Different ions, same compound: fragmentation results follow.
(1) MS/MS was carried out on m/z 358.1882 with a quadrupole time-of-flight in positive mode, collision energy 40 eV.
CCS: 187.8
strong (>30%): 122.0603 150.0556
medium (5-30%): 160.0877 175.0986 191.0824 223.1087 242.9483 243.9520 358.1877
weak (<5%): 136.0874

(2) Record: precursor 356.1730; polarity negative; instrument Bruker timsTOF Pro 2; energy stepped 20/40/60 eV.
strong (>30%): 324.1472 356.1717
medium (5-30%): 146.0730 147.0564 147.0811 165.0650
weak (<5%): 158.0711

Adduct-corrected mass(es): 357.1809 from 358.1882 as [M+H]+, 357.1803 from 356.1730 as [M-H]-.
- Best-fit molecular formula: C18H23N5O3
- Fragment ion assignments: from the [M-H]- precursor, 324.1472 C17H18N5O2-, 165.0650 C8H9N2O2-, 147.0564 C8H7N2O-, 146.0730 C8H8N3-
- SMILES: C1C(OC)CC(c2nc(C3CC3)n[nH]2)N1C(=O)c1cc(C)nc(OC)c1
